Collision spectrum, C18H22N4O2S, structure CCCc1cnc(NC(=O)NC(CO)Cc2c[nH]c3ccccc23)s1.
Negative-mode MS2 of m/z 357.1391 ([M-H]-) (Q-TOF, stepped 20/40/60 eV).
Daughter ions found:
{97.994, 16}|{130.066, 2}|{141.049, 48}|{189.104, 100}|{215.083, 63}|{357.139, 11}
